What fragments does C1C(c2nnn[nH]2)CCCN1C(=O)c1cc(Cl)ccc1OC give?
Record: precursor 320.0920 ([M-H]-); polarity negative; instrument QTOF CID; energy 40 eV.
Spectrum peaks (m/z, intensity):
mass, intensity, Annotation
111.0008, 0.64, C6H4Cl-
125.9872, 0.14, 
126.9956, 1.00, C6H4ClO-
164.0142, 0.09, 
166.9908, 0.45, C8H4ClO2-
170.0012, 0.51, C7H5ClNO2-
184.0188, 0.18, 
196.0176, 0.30, C9H7ClNO2-
217.0053, 0.18, C12H6ClO2-
236.0487, 0.09, C12H11ClNO2-
241.0857, 0.09, 
260.0592, 0.24, 
